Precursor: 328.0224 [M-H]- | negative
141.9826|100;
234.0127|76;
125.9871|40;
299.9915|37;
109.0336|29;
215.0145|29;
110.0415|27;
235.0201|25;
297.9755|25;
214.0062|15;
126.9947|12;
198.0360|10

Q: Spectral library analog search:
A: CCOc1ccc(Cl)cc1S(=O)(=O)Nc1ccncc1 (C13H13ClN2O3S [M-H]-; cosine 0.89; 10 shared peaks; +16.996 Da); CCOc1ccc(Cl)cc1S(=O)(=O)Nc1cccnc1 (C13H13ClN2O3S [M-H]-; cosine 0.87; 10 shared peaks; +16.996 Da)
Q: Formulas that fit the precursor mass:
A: C15H11N3O2S2 (+1.2 ppm), C14H13ClFNO3S (+2.5 ppm), C9H13FNO9P (-4.6 ppm), C11H9ClFN5O4 (-9.2 ppm); 97 CHNOPSFCl formulas within 10 ppm
Q: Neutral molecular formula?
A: C14H13ClFNO3S
Q: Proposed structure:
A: CCOc1ccc(Cl)cc1S(=O)(=O)Nc1ccc(F)cc1
Q: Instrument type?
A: Bruker timsTOF Pro 2
Q: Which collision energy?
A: 40 eV
Q: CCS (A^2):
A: 166.8
